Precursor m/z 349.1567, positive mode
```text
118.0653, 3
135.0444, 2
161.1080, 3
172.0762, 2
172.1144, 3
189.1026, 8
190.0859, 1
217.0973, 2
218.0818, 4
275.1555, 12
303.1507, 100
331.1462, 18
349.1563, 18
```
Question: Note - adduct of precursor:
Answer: [M+H]+
Question: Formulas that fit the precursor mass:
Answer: C21H20F4 (-2.0 ppm), C18H21FN2O4 (+2.6 ppm), C16H23F3N2OS (+3.2 ppm), C19H22F2N2S (+6.5 ppm); 69 CHNOPSFCl formulas within 10 ppm
Question: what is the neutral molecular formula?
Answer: C18H21FN2O4
Question: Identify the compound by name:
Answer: 2-{3-[1-(fluoromethyl)cyclobutaneamido]-2-oxopyrrolidin-1-yl}-2-phenylacetic acid
Question: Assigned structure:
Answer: O=C(O)C(c1ccccc1)N1CCC(NC(=O)C2(CF)CCC2)C1=O
Question: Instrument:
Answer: Bruker timsTOF Pro 2
Question: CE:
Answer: 20 eV
Question: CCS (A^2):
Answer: 182.6
